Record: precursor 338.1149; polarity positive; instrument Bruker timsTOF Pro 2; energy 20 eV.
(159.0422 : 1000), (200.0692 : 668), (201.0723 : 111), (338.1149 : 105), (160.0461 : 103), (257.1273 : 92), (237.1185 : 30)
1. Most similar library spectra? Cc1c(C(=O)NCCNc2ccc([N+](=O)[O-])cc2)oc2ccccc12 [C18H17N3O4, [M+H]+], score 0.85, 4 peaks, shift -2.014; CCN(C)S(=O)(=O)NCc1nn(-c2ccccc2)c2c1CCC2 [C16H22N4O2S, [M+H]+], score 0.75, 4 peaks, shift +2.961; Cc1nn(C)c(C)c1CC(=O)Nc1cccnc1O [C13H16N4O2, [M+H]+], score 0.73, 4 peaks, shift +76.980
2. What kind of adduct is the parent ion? [M+NH4]+
3. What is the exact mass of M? 320.0806
4. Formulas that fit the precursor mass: C13H15F3N2O2S (+1.4 ppm), C8H11ClF2N10 (-4.4 ppm), C15H16ClF3O2 (+6.2 ppm); 81 CHNOPSFCl formulas within 10 ppm
5. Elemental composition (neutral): C13H15F3N2O2S
6. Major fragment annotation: 159.0422 C8H6F3+
7. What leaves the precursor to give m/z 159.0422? C5H13N3O2S
8. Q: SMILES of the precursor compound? CCN(CCC#N)S(=O)(=O)Cc1ccccc1C(F)(F)F
9. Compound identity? N-(2-cyanoethyl)-N-ethyl-1-[2-(trifluoromethyl)phenyl]methanesulfonamide
